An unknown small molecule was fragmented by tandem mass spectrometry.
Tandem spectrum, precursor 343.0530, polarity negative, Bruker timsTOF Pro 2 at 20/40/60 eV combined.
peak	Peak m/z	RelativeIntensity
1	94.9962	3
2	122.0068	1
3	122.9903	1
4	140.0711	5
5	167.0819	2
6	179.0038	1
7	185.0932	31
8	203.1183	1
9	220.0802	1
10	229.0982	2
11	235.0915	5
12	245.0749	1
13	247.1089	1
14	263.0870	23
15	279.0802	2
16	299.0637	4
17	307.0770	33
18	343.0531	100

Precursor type [M-H]-; M(neutral) = 343.0530 + 1.0073 = 344.0603 Da.
Even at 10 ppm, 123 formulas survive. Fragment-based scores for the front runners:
C10H18FN2O6PS -1.3 ppm, 72%
C14H17ClN2O4S +1.5 ppm, 100%
C11H18ClFN2O5S -1.8 ppm, 100%
C13H17N2O5PS +2.0 ppm, 72%
C9H12ClF3N6O3 -2.5 ppm, 95%
Equal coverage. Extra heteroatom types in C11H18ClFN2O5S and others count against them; C14H17ClN2O4S stands (+1.5 ppm, RDBE 7).
Product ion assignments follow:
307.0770 C14H15N2O4S-, loss of hydrogen chloride (ClH)
299.0637 C13H16ClN2O2S-, loss of carbon dioxide (CO2)
263.0870 C13H15N2O2S-, loss of CHClO2
235.0915 C12H15N2OS-, loss of C2HClO3
185.0932 C8H13N2O3-, loss of C6H3ClOS
140.0711 C7H10NO2-, loss of C7H6ClNO2S
94.9962 C5H3S-, loss of C9H13ClN2O4
Suggested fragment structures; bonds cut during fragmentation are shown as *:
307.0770 *c1ccc(CC(=O)NC2CCCCN(CC(=O)O)C2=O)s1
299.0637 *CN1CCCCC(NC(=O)Cc2ccc(Cl)s2)C1=O
263.0870 *CN1CCCCC(NC(=O)Cc2ccc(*)s2)C1=O
185.0932 *NC1CCCCN(CC(=O)O)C1=O
This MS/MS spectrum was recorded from O=C(O)CN1CCCCC(NC(=O)Cc2ccc(Cl)s2)C1=O, which has the formula C14H17ClN2O4S.
